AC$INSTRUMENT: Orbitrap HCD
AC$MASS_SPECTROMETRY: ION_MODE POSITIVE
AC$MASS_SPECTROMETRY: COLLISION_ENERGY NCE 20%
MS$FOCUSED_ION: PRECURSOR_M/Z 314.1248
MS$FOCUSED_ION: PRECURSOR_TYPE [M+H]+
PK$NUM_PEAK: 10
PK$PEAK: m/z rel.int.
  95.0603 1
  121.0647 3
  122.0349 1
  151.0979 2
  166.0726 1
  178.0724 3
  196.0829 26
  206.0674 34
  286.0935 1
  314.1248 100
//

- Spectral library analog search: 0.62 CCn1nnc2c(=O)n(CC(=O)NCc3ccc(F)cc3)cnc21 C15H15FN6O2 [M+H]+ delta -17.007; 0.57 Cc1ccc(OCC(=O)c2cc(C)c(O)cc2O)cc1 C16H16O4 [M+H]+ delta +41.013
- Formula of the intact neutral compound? C15H15N5O3
- Note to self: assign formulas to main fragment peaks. 206.0674 C8H8N5O2+, 178.0724 C7H8N5O+
- Loss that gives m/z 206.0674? C7H8O
- Structural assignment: CCn1nnc2c(=O)n(CC(=O)c3ccc(OC)cc3)cnc21
